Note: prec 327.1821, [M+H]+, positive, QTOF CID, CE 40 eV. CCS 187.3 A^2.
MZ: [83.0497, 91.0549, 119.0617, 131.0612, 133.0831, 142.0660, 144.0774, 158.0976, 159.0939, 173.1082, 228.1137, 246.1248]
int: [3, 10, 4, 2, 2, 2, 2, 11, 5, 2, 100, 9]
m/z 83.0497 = C5H7O+
Fragment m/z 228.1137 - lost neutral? C5H9NO
Molecular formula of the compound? C18H22N4O2
SMILES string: Cc1nc(C(=O)NC2C3COCC32)nn1-c1ccccc1C(C)C
